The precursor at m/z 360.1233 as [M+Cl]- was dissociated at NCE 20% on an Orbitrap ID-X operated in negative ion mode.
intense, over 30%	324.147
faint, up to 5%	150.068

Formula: C17H19N5O2
Fragments: 324.147 C17H18N5O2-
Smiles: CCOc1cccc(CNc2nn[nH]n2)c1OCc1ccccc1
Name: N-[2-(benzyloxy)-3-ethoxybenzyl]-1H-tetrazol-5-amine
